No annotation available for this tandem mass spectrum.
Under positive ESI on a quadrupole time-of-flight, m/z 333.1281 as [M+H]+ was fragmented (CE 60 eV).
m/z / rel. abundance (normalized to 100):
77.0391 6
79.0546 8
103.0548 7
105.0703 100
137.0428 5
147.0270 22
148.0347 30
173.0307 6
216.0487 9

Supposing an [M+H]+ ion, M works out to 333.1281 - 1.0073 = 332.1208 Da.
Elemental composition C17H20N2O3S (+4.1 ppm, RDBE 9), picked from 72 formulas within 10 ppm.
Product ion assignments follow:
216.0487 C12H10NOS+, loss of C5H11NO2
105.0703 C8H9+, loss of C9H12N2O3S
103.0548 C8H7+, loss of C9H14N2O3S
79.0546 C6H7+, loss of C11H14N2O3S
77.0391 C6H5+, loss of C11H16N2O3S; phenyl
Which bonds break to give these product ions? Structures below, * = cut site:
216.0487 *C(=O)c1csc(Cc2ccc(C)cc2)n1
105.0703 *Cc1ccc(C)cc1
103.0548 *Cc1ccc(C)cc1
79.0546 *c1ccc(*)cc1
Conclusion: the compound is Cc1ccc(Cc2nc(C(=O)N3CCC(O)(CO)C3)cs2)cc1, formula C17H20N2O3S.
